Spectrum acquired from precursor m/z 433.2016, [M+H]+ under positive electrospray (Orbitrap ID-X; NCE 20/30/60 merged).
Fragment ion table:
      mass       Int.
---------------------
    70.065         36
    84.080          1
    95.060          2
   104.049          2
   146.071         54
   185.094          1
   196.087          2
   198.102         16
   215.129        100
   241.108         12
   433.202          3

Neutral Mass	432.1944
Precursor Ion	C20H29N6O3S+
Fragments	215.129 C12H15N4+, 146.071 C8H8N3+, 70.065 C4H8N+
Diagnostic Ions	70.065 = pyrrolinium (proline/pyrrolidine immonium)
Formula	C20H28N6O3S
Rdbe	10
Groups	sulfonamide, urea, benzene ring, piperidine, pyrrolidine
Smiles	[nH]1nc(-c2ccccc2)nc1C1CCCN1C(=O)NC1CCN(S(=O)(=O)CC)CC1
